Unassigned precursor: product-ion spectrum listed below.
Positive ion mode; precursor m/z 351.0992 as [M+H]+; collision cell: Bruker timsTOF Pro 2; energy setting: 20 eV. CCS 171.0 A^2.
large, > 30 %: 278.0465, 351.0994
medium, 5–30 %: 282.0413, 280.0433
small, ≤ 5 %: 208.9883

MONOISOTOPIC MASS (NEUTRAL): 350.0912. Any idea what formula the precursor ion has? C14H18F3N2O3S+. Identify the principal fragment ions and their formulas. 278.0465 C11H11F3NO2S+. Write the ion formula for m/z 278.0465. C11H11F3NO2S+. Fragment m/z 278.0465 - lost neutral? C3H7NO. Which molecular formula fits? C14H17F3N2O3S. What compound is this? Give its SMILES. CN(C)C(=O)C1CCCN1S(=O)(=O)c1cccc(C(F)(F)F)c1.
